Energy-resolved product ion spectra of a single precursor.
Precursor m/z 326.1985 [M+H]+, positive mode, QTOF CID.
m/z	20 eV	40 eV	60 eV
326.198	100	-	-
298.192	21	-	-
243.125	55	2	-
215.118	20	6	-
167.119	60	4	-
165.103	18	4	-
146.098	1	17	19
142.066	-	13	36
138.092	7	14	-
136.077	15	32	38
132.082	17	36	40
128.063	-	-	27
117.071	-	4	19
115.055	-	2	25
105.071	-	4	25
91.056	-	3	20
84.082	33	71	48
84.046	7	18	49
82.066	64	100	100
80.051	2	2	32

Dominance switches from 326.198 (C18H24N5O+) to 82.066 (C5H8N+) across the collision energy range.
Fragments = 243.125 C13H15N4O+, 142.066 C10H8N+, 132.082 C9H10N+, 117.071 C9H9+, 115.055 C9H7+, 105.071 C8H9+, 91.056 C7H7+, 84.082 C5H10N+
Formula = C18H23N5O
Smiles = Cc1c(C(=O)N2CCc3ccccc3C2)nnn1C1CCNCC1
